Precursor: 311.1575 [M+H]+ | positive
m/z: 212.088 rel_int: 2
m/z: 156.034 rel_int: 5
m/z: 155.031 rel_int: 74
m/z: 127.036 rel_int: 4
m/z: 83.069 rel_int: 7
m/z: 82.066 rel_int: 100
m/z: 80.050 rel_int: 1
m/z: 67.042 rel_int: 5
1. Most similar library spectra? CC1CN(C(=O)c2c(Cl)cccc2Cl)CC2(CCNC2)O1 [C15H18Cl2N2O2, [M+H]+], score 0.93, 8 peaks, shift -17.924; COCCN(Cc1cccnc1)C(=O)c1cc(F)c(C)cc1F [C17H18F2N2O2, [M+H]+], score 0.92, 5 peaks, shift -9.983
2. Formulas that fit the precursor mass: C16H20F2N2O2 (+3.0 ppm), C10H22N4O7 (+4.4 ppm), C19H19FN2O (+6.7 ppm); 28 CHNOPSFCl formulas within 10 ppm
3. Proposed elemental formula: C16H20F2N2O2
4. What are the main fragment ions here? 155.031 C8H5F2O+; 127.036 C7H5F2+; 82.066 C5H8N+; 67.042 C4H5N+
5. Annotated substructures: amide; secondary amine; benzene ring; morpholine; pyrrolidine; aryl fluoride
6. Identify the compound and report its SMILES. Cc1cc(F)c(C(=O)N2CC(C)OC3(CCNC3)C2)cc1F
7. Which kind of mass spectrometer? Bruker timsTOF Pro 2
8. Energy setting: 40 eV
9. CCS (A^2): 175.2
